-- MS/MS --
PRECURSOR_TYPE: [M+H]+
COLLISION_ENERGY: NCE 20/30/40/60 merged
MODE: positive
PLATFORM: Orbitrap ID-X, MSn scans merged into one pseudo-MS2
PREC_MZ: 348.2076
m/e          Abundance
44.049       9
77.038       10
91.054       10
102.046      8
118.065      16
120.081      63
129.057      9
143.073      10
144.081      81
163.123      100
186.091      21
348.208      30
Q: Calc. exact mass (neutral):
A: 347.1998
Q: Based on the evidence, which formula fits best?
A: C22H25N3O
Q: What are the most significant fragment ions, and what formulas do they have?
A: 163.123 C10H15N2+, 144.081 C10H10N+, 120.081 C8H10N+
Q: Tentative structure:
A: Cn1ccc2cc(CCC(=O)N3CCN(c4ccccc4)CC3)ccc21
Q: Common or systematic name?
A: 3-(1-METHYL-1H-INDOL-5-YL)-1-(4-PHENYLPIPERAZIN-1-YL)PROPAN-1-ONE
